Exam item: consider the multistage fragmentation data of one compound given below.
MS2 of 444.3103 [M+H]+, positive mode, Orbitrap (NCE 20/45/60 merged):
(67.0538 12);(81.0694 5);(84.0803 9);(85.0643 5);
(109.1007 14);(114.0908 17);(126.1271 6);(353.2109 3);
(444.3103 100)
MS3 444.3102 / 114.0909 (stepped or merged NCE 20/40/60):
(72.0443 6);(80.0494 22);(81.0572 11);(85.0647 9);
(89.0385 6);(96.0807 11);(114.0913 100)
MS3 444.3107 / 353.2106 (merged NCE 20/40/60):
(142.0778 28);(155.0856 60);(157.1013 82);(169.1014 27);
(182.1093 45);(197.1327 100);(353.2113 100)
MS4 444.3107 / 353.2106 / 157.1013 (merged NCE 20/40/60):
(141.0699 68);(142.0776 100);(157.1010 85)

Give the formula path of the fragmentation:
C27H42NO4+, minus C21H30O3 gives C6H12NO+
C27H42NO4+, minus C4H13NO gives C23H29O3+, minus C11H16O3 gives C12H13+
formula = C27H41NO4
class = Lipids and lipid-like molecules / Steroids and steroid derivatives
smiles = CC1=C2C(O)C3C(CC(=O)C4CC(O)CCC43C)C2CCC12OC1CC(C)CNC1C2C
name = Yibeissine
